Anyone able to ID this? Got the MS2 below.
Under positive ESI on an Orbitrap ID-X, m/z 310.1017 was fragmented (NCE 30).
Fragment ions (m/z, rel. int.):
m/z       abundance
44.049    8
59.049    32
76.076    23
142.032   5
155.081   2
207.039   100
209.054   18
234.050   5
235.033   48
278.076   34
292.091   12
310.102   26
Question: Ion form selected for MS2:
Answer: [M+H]+
Question: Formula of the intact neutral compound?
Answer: C14H16FN3O2S
Question: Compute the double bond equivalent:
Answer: 8
Question: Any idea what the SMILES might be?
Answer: COCCNC(=O)Cc1csc(Nc2ccc(F)cc2)n1
